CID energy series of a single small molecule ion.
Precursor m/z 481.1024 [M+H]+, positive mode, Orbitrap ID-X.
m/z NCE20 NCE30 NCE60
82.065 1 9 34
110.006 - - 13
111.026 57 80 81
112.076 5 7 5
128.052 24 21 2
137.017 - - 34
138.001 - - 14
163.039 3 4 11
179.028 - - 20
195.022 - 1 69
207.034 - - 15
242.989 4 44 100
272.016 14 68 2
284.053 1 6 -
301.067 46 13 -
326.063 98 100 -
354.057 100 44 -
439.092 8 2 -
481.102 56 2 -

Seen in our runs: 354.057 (C14H16N3O4S2+) tops the low-energy scan, 242.989 (C8H7N2O3S2+) tops the high-energy scan.
Q: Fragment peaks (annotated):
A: 354.057 C14H16N3O4S2+; 326.063 C13H16N3O3S2+; 301.067 C12H17N2O3S2+; 272.016 C9H10N3O3S2+; 242.989 C8H7N2O3S2+; 179.028 C8H7N2OS+; 137.017 C6H5N2S+; 128.052 C6H10NS+
Q: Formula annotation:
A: C20H24N4O4S3
Q: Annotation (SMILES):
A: Cc1nc(-c2cc(S(=O)(=O)N3CCC(C(=O)NCCc4cccs4)CC3)c(C)s2)no1
